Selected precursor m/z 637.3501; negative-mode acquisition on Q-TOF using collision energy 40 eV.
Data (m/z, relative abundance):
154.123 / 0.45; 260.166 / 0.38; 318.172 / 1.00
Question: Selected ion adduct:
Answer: [2M-H]-
Question: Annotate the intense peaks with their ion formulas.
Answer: 318.172 C18H24NO4-; 260.166 C16H22NO2-; 154.123 C9H16NO-
Question: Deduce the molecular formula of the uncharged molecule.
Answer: C18H25NO4
Question: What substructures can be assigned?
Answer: carboxylic acid, amide, benzene ring
Question: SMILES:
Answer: CN(Cc1ccc(OCC(=O)O)cc1)C(=O)C1CCCCCC1
